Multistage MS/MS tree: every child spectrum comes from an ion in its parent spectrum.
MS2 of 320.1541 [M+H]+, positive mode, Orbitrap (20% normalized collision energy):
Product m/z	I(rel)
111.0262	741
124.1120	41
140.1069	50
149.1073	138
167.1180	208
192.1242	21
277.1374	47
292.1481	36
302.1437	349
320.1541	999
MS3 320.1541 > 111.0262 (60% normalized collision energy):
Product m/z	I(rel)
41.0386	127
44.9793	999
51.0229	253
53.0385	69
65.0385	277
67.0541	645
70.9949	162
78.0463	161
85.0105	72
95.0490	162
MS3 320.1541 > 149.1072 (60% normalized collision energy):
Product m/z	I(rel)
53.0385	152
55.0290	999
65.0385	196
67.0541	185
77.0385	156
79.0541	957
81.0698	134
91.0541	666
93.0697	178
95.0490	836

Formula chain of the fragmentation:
C15H22N5OS+ -(C9H15N5O)-> C6H7S+
Composition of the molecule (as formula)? C15H21N5OS. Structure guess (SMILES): c1csc(CCn2nnnc2N2CC3CCC(O)CC3C2)c1.
